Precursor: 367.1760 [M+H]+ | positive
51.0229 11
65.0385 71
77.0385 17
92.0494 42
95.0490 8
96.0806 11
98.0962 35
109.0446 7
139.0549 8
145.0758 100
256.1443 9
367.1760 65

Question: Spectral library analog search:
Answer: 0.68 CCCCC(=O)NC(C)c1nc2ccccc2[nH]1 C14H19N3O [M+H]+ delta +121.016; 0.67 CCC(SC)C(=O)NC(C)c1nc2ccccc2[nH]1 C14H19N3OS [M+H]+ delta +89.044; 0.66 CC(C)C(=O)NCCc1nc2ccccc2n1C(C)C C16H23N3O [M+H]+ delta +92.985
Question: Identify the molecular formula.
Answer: C20H22N4O3
Question: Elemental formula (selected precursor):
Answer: C20H23N4O3+
Question: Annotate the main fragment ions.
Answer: 145.0758 C9H9N2+; 92.0494 C6H6N+; 65.0385 C5H5+
Question: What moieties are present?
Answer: amide; benzene ring; piperidine; furan; imidazole
Question: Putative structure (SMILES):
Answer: O=C(NCc1nc2ccccc2n1CC(=O)N1CCCCC1)c1ccco1
Question: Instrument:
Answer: Orbitrap ID-X, MSn scans merged into one pseudo-MS2
Question: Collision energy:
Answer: merged NCE 20/40/45/60
